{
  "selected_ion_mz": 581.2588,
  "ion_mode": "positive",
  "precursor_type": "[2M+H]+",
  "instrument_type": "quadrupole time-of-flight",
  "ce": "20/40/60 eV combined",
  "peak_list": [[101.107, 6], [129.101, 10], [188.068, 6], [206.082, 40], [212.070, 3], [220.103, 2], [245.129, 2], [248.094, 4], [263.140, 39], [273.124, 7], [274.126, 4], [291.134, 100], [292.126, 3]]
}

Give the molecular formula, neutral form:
C15H18N2O4
Exercise: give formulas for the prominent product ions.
291.134 C15H19N2O4+, 273.124 C15H17N2O3+, 263.140 C14H19N2O3+, 248.094 C13H14NO4+, 212.070 C13H10NO2+, 206.082 C11H12NO3+, 129.101 C6H13N2O+, 101.107 C5H13N2+
Double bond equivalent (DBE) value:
8
Which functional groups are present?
carboxylic acid; amide; lactam; benzene ring; piperazine
Write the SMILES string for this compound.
CC1(C)C(=O)NCCN1C(=O)Cc1cccc(C(=O)O)c1
